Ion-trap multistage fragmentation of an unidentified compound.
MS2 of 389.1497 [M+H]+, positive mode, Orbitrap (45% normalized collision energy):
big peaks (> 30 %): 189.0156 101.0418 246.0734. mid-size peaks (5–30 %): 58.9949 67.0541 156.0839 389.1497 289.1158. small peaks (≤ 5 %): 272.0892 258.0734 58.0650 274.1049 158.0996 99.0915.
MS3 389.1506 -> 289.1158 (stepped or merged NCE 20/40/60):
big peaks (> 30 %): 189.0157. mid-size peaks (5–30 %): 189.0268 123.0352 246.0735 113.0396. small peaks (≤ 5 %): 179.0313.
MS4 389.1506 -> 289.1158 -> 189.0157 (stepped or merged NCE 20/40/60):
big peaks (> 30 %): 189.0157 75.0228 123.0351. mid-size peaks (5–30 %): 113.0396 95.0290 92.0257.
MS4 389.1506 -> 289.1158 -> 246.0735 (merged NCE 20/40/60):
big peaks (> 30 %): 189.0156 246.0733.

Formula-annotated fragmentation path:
C18H24F3N2O2S+ -(C5H8S)-> C13H16F3N2O2+ -(C5H12N2)-> C8H4F3O2+
C18H24F3N2O2S+ -(C5H8S)-> C13H16F3N2O2+ -(C2H5N)-> C11H11F3NO2+
Formula: C18H23F3N2O2S
Smiles: O=C(c1ccc(OC(F)(F)F)cc1)N1CCCN(C2CCSCC2)CC1
